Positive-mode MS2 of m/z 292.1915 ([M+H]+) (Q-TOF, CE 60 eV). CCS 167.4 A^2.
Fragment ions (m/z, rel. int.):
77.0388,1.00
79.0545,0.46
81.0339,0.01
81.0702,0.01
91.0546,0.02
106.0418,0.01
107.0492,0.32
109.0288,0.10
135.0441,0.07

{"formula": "C17H25NO3", "precursor_ion": "C17H26NO3+", "smiles": "COCCC1CCCCN(C(=O)c2ccoc2C2CC2)C1"}
